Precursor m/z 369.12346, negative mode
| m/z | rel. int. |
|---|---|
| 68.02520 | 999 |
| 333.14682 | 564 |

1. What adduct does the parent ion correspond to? [M+Cl]-
2. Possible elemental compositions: C18H18N6O (-0.5 ppm), C12H25F3N2O3S (+0.8 ppm), C23H20F2 (+2.2 ppm); 24 CHNOPSFCl formulas within 5 ppm
3. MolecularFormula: C18H18N6O
4. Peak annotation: 333.14682 C18H17N6O-; 68.02520 C2H2N3-
5. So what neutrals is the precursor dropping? ClH (hydrogen chloride) to 333.14682
6. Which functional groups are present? amide, benzene ring, pyrimidine
7. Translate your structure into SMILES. Cc1ncc(C(=O)Nc2ccc(Cn3cncn3)cc2)c(C2CC2)n1
8. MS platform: Orbitrap ID-X, MSn scans merged into one pseudo-MS2
9. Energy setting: NCE 15/20/40/60 merged
